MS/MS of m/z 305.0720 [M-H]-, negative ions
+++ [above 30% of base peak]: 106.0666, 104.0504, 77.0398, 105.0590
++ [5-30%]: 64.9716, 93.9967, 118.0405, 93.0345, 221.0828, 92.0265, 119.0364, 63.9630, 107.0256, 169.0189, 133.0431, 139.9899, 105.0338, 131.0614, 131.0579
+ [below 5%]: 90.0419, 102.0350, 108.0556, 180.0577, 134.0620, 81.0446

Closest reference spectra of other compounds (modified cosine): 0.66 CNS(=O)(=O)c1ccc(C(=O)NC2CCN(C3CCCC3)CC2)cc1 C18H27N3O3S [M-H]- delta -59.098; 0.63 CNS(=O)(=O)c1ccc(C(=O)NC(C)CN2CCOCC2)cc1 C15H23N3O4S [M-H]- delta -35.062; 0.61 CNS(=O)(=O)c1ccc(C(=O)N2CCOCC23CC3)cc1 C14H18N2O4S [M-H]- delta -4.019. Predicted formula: C13H14N4O3S. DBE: 9. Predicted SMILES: CNS(=O)(=O)c1ccc(C(=O)NCc2ncccn2)cc1. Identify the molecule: 4-(methylsulfamoyl)-N-[(pyrimidin-2-yl)methyl]benzamide. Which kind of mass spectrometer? Bruker timsTOF Pro 2. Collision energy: 60 eV. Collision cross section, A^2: 180.2.
